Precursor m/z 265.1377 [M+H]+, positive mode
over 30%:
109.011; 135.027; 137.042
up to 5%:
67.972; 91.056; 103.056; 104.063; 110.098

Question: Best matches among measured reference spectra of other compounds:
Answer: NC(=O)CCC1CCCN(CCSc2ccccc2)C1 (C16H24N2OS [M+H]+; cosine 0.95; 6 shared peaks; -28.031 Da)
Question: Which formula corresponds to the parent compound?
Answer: C14H20N2OS
Question: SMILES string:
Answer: NC(=O)C1CCN(CCSc2ccccc2)CC1
Question: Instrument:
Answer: Bruker timsTOF Pro 2
Question: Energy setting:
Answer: 40 eV
Question: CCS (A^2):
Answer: 159.7
